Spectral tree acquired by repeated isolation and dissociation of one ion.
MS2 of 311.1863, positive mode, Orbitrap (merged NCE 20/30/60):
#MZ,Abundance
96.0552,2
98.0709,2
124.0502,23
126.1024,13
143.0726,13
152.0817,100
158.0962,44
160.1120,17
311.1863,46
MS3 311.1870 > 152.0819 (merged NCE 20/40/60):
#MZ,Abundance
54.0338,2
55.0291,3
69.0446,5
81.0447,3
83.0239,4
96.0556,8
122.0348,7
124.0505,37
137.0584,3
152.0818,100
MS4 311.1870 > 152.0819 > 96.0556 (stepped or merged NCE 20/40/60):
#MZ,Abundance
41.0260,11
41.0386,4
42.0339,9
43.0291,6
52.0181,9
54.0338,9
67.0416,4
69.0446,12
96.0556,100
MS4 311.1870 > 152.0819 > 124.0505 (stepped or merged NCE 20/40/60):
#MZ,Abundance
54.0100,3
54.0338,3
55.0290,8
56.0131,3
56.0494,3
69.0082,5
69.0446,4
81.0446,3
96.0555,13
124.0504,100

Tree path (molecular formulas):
C18H23N4O+ -(C11H13N)-> C7H10N3O+ -(C3H4O)-> C4H6N3+
C18H23N4O+ -(C11H13N)-> C7H10N3O+ -(C2H4)-> C5H6N3O+
Question: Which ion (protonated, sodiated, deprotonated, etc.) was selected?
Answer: [M+H]+
Question: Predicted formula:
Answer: C18H22N4O
Question: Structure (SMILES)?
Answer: O=C(Nc1cc(CC)nn1C)C(C)c1cn(C)c2ccccc12
